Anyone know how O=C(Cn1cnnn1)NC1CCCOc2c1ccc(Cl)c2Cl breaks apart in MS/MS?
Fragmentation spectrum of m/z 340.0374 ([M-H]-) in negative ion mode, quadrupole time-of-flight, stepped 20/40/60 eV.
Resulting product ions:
98.0348(16)  160.9567(39)(C6H3Cl2O-)  212.9886(11)(C10H7Cl2O-)
240.0777(10)  246.0449(3)  252.9811(27)
276.0538(7)  284.0335(3)  312.0306(100)
340.0374(8)(C13H12Cl2N5O2-)
Collision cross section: 194.3
